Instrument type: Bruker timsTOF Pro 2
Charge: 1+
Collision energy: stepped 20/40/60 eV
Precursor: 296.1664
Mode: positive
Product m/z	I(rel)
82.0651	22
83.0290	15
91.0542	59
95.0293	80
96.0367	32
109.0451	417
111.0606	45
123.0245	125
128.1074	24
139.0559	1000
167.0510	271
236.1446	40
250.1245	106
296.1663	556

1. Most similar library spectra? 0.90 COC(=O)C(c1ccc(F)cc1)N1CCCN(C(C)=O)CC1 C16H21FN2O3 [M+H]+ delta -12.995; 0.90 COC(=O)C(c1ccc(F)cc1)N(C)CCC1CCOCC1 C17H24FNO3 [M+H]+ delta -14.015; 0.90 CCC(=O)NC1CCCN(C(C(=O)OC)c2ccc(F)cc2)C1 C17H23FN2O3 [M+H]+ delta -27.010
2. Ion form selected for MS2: [M+H]+
3. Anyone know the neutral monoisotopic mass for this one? 295.1584
4. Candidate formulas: C16H22FNO3 (+2.5 ppm), C11H23ClFN5O (+5.4 ppm), C14H19F2N5 (-5.9 ppm), C11H25N3O4S (+8.6 ppm); 18 CHNOPSFCl formulas within 10 ppm
5. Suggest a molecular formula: C16H22FNO3
6. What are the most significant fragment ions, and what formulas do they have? 250.1245 C14H17FNO2+; 167.0510 C9H8FO2+; 139.0559 C8H8FO+; 123.0245 C7H4FO+; 109.0451 C7H6F+
7. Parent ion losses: C2H6O (ethanol) to 250.1245
8. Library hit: methyl 2-(4-ethoxypiperidin-1-yl)-2-(4-fluorophenyl)acetate
9. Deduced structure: CCOC1CCN(C(C(=O)OC)c2ccc(F)cc2)CC1
